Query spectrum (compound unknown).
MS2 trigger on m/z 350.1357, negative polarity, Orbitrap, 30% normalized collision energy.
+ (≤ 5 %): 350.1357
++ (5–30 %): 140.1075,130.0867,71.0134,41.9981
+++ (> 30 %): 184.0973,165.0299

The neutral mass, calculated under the [M-H]- assumption, is 350.1357 + 1.0073 = 351.1430 Da.
The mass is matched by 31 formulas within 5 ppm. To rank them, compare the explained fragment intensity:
C16H21N3O6 -0.2 ppm, 100%
C14H23F2N3O3S +0.4 ppm, 100%
C10H22N7O5P +2.8 ppm, 100%
Tied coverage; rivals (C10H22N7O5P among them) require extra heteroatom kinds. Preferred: C16H21N3O6, -0.2 ppm, RDBE 8.
Product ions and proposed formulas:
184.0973 C9H14NO3-, loss of C7H6N2O3
165.0299 C7H5N2O3-, loss of C9H15NO3
140.1075 C8H14NO-, loss of C8H6N2O5
130.0867 C6H12NO2-, loss of C10H8N2O4
71.0134 C3H3O2-, loss of C13H17N3O4
41.9981 CNO-, loss of C15H20N2O5; cyanate
These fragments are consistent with N-((4-nitrophenyl)carbonyl)-beta-alanylleucine, C16H21N3O6 (CC(C)CC(NC(=O)CCNC(=O)c1ccc([N+](=O)[O-])cc1)C(=O)O).
